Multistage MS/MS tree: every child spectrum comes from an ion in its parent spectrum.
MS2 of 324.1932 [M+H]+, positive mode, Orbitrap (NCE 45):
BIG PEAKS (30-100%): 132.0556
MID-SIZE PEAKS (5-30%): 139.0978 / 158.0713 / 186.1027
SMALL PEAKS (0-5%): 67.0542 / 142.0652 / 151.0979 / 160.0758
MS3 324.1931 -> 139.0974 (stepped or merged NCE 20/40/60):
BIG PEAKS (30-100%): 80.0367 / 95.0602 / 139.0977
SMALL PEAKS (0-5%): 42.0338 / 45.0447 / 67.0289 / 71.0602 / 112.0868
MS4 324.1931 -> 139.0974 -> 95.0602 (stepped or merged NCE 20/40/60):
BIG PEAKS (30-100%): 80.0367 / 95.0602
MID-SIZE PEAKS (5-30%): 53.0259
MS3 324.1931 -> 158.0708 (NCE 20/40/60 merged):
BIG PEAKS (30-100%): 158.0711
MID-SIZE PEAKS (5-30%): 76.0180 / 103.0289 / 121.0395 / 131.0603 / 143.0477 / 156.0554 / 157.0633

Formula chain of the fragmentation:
C17H22N7+ -(C11H11N3)-> C6H11N4+ -(CH4N2)-> C5H7N2+
C17H22N7+ -(C8H14N4)-> C9H8N3+
Give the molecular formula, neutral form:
C17H21N7
2D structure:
CN(C)c1cc(NC2CCN(c3cc(C#N)ccn3)CC2)ncn1
